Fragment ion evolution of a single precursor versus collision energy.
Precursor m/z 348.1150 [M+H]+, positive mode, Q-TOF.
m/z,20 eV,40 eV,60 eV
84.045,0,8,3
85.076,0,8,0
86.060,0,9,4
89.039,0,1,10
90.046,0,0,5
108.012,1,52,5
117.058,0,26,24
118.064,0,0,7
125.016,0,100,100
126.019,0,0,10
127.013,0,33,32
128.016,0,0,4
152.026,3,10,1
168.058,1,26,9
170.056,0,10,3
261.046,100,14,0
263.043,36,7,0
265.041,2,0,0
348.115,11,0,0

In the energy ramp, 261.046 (C10H14ClN2O2S+) starts as the base peak and 125.016 (C7H6Cl+) ends as it.
1. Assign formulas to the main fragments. 261.046 C10H14ClN2O2S+; 168.058 C9H11ClN+; 152.026 C8H7ClN+; 125.016 C7H6Cl+; 117.058 C8H7N+; 108.012 C2H6NO2S+
2. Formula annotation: C14H22ClN3O3S
3. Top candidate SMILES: CN(C)C(CNS(=O)(=O)N1CCOCC1)c1ccccc1Cl
